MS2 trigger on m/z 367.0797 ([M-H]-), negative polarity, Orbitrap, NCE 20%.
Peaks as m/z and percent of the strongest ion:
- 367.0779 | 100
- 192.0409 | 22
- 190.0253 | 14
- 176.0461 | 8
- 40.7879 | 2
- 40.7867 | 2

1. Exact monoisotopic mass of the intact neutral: 368.0869
2. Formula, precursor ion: C16H11N6O5-
3. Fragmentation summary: 192.0409 C8H6N3O3-, 190.0253 C8H4N3O3-, 176.0461 C8H6N3O2-
4. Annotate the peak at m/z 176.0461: C8H6N3O2-
5. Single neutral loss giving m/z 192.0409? C8H5N3O2
6. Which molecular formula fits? C16H12N6O5
7. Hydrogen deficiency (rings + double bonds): 14
8. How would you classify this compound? Organoheterocyclic compounds > Benzimidazoles
9. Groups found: nitro, benzene ring, imidazole
10. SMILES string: O=[N+]([O-])c1ccc2nc(COCc3nc4ccc([N+](=O)[O-])cc4[nH]3)[nH]c2c1
